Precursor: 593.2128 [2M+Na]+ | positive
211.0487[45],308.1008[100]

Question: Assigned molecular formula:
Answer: C15H15N3O3
Question: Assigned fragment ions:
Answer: 308.1008 C15H15N3NaO3+
Question: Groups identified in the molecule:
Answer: carboxylic acid; amide; benzene ring; pyrazole
Question: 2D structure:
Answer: O=C(O)CN(C(=O)c1cc(-c2ccccc2)[nH]n1)C1CC1
Question: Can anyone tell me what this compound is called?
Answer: 2-[N-cyclopropyl-1-(5-phenyl-1H-pyrazol-3-yl)formamido]acetic acid
Question: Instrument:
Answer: Bruker timsTOF Pro 2
Question: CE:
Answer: 20/40/60 eV combined
Question: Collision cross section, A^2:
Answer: 229.4
